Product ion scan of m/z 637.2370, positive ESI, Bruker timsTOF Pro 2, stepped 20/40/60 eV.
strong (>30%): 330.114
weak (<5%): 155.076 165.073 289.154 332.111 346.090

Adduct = [2M+Na]+
Formula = C16H21NO3S
Smiles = CCCC(=O)OCc1cccc(SC2CCN(C)C2=O)c1
